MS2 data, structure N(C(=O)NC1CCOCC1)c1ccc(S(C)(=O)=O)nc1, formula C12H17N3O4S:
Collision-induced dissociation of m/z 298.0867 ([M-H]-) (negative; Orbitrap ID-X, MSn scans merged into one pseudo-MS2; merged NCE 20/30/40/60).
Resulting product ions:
- 40.0191 (5) (C2H2N-),
- 50.0035 (12) (C3N-),
- 63.9624 (20) (O2S-),
- 65.0145 (10) (C3HN2-),
- 78.9859 (10) (CH3O2S-),
- 91.0302 (34) (C5H3N2-),
- 92.0380 (64) (C5H4N2-),
- 108.0330 (100) (C5H4N2O-),
- 155.9999 (19) (C5H4N2O2S-),
- 171.0232 (93) (C6H7N2O2S-)
